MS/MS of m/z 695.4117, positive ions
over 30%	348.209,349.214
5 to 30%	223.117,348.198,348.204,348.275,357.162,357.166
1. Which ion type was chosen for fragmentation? [2M+H]+
2. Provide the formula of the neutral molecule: C19H26FN3O2
3. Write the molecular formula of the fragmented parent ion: C38H53F2N6O4+
4. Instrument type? Bruker timsTOF Pro 2
5. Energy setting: 20 eV
